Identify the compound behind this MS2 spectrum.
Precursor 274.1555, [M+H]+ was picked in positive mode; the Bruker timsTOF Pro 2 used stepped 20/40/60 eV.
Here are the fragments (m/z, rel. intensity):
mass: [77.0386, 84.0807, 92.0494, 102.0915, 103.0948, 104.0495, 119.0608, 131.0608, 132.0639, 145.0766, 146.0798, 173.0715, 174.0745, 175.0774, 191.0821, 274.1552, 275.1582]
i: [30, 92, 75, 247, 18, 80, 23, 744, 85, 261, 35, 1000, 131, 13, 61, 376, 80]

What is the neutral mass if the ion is [M+H]+? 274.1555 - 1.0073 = 273.1482 Da.
We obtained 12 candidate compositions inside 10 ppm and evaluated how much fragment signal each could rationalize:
C7H21ClFN7O +0.8 ppm, 42%
C15H19N3O2 +1.8 ppm, 88%
C10H20ClN7 +5.0 ppm, 40%
C8H16FN9O +7.5 ppm, 61%
Fragments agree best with C15H19N3O2, which has 8 rings plus double bonds and a +1.8 ppm error.
Explained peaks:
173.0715 C10H9N2O+, loss of C5H11NO
145.0766 C9H9N2+, loss of C6H11NO2
131.0608 C8H7N2+, loss of C7H13NO2
104.0495 C7H6N+, loss of C8H14N2O2
102.0915 C5H12NO+, loss of C10H8N2O
92.0494 C6H6N+, loss of C9H14N2O2
84.0807 C5H10N+, loss of C10H10N2O2; tetrahydropyridinium (piperidine type)
Fragment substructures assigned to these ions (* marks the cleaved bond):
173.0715 *C(=O)CCc1nc2ccccc2[nH]1
145.0766 *CCc1nc2ccccc2[nH]1
131.0608 *Cc1nc2ccccc2[nH]1
102.0915 *N1CCCC(O)C1
Correct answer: O=C(CCc1nc2ccccc2[nH]1)N1CCCC(O)C1 with formula C15H19N3O2
